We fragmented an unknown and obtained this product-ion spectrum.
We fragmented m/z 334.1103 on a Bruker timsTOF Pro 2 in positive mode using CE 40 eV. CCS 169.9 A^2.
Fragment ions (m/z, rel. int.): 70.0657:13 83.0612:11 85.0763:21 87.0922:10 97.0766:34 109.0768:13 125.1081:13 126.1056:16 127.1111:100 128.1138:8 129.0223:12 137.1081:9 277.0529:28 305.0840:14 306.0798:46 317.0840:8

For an [M+H]+ ion, the uncharged species has mass 334.1103 - 1.0073 = 333.1030 Da.
Formula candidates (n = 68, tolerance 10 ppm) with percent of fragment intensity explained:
C12H20ClN5O2S +1.2 ppm, 98%
C11H20N5O3PS +1.7 ppm, 98%
C10H13F6N5O +1.8 ppm, 98%
C10H16FN7O3S +3.3 ppm, 98%
On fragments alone C12H20ClN5O2S and C10H13F6N5O are a draw. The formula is C12H20ClN5O2S (+1.2 ppm, RDBE 5).
Product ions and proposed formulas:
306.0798 C10H17ClN5O2S+, loss of ethylene (C2H4)
305.0840 C11H18ClN4O2S+, loss of CH3N
277.0529 C9H14ClN4O2S+, loss of C3H7N
97.0766 C5H9N2+, loss of C7H12ClN3O2S
85.0763 C4H9N2+, loss of C8H12ClN3O2S
Taken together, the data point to N1(S(=O)(=O)c2c(Cl)cnn2C)CCN(C2CCNC2)CC1 (C12H20ClN5O2S).
